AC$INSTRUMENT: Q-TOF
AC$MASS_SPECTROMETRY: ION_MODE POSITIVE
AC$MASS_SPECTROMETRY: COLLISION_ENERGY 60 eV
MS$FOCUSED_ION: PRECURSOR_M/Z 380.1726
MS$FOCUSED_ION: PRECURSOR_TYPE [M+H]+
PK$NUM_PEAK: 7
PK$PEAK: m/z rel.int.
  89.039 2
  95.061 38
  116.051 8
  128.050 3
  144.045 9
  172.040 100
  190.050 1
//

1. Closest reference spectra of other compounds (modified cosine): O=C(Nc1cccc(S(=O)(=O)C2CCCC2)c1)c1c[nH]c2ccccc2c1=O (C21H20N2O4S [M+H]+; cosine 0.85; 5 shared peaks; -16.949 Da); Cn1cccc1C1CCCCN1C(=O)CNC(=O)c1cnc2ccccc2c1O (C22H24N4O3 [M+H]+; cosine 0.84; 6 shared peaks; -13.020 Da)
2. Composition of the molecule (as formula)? C20H21N5O3
3. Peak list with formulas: 172.040 C10H6NO2+; 144.045 C9H6NO+; 116.051 C8H6N+; 95.061 C5H7N2+
4. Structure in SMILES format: Cn1ccnc1CN(C(=O)CNC(=O)c1cnc2ccccc2c1O)C1CC1
